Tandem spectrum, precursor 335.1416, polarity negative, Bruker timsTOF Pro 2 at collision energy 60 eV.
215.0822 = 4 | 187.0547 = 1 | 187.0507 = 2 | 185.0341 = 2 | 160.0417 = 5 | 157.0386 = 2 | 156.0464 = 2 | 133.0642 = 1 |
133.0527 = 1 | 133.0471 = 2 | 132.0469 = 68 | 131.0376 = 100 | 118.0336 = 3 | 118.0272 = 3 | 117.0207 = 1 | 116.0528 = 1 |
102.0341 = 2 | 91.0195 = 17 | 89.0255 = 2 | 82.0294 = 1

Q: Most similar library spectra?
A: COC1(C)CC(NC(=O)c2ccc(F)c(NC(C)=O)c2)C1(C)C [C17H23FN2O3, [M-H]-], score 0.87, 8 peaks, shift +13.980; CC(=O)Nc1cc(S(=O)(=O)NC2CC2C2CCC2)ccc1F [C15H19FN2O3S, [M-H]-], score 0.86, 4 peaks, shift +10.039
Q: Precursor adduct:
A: [M-H]-
Q: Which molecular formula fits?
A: C17H21FN2O4
Q: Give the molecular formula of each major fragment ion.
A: 215.0822 C12H11N2O2-, 131.0376 C8H5NO-, 91.0195 C6H3O-
Q: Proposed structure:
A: C(CC(=O)OCC)N(C(=O)c1ccc(F)c(NC(C)=O)c1)C1CC1
